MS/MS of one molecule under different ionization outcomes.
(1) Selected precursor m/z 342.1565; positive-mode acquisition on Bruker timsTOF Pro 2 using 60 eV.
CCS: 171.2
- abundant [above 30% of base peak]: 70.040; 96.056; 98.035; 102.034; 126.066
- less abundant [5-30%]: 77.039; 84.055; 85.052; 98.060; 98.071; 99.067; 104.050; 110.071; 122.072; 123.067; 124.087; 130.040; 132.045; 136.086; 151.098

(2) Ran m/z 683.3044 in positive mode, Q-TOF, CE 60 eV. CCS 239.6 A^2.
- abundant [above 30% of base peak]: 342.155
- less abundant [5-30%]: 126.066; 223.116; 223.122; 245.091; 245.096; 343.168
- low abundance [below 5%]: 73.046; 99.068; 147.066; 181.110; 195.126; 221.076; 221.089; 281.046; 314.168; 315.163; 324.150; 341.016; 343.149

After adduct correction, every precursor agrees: 341.1492 from 342.1565 as [M+H]+; 341.1486 from 683.3044 as [2M+H]+.
Best-fit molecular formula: C17H19N5O3. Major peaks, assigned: from the [2M+H]+ precursor, 342.155 C17H20N5O3+; 245.091 C13H13N2O3+; 181.110 C8H13N4O+; 147.066 C7H7N4+; 126.066 C5H8N3O+. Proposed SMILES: CCn1cnnc1C1CN(C(=O)COc2ccc(C#N)cc2)CCO1.
